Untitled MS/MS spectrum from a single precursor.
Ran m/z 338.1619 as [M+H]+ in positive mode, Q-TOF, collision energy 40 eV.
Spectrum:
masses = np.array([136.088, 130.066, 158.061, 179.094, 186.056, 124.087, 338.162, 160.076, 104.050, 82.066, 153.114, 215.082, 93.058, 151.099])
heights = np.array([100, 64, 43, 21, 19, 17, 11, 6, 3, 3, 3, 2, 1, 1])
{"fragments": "186.056 C11H8NO2+, 179.094 C8H11N4O+, 160.076 C10H10NO+, 158.061 C10H8NO+, 136.088 C7H10N3+, 130.066 C9H8N+, 124.087 C6H10N3+", "formula": "C18H19N5O2", "smiles": "C(NC(=O)c1oc(-c2ccccc2)nc1C)c1nnc2n1CCCC2"}
